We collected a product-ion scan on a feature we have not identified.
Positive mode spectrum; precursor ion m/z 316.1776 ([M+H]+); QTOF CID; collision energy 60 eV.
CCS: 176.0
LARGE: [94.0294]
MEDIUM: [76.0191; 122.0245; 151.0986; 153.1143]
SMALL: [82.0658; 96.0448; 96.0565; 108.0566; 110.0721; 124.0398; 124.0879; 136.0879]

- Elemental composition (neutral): C16H21N5O2
- Molecule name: 5-{4-[4-(propan-2-yl)-4H-1,2,4-triazol-3-yl]piperidine-1-carbonyl}pyridin-3-ol
- What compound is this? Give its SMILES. CC(C)n1cnnc1C1CCN(C(=O)c2cncc(O)c2)CC1
